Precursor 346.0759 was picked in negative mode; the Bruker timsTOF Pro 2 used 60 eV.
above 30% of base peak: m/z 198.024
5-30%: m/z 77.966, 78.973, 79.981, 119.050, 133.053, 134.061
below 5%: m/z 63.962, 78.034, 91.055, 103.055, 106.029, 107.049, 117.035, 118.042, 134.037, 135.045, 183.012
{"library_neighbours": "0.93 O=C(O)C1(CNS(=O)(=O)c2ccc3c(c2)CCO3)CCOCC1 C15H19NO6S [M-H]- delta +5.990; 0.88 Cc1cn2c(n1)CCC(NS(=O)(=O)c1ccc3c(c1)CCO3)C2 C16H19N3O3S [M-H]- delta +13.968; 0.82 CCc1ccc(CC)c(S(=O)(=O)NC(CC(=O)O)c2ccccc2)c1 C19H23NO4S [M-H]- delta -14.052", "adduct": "[M-H]-", "formula": "C17H17NO5S", "precursor_ion": "C17H16NO5S-", "fragments": "198.024 C8H8NO3S-, 183.012 C8H7O3S-, 134.061 C8H8NO-, 119.050 C8H7O-, 107.049 C7H7O-, 79.981 H2NO2S-, 78.973 HNO2S-, 77.966 NO2S-", "smiles": "O=C(O)c1ccccc1CCNS(=O)(=O)c1ccc2c(c1)CCO2", "name": "2-[2-(2,3-dihydro-1-benzofuran-5-sulfonamido)ethyl]benzoic acid"}
